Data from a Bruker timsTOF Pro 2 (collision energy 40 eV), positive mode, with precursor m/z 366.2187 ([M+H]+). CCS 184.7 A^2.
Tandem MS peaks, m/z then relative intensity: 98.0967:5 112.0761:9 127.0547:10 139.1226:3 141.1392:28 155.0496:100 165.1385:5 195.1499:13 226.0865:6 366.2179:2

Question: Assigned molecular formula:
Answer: C22H27N3O2
Question: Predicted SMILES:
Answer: O=C(NCCC(=O)N1CCCN2CCCC2C1)c1ccc2ccccc2c1
